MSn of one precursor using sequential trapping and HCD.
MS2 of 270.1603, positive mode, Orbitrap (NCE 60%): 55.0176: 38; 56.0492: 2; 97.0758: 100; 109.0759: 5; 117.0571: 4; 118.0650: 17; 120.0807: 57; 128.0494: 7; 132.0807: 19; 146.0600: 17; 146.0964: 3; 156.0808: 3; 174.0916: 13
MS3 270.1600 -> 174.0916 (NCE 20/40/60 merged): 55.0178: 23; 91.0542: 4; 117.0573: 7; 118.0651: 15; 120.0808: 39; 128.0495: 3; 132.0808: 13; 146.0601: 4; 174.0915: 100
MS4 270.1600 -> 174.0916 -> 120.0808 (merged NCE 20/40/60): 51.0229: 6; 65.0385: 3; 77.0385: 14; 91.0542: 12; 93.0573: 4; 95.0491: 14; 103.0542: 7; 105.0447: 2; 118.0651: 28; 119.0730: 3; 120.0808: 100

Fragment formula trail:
C16H20N3O+ -(C5H8N2)-> C11H12NO+ -(C3H2O)-> C8H10N+
Adduct	[M+H]+
Formula	C16H19N3O
Smiles	C1CN(C(=O)CCn2nc(C)cc2C)c2ccccc21
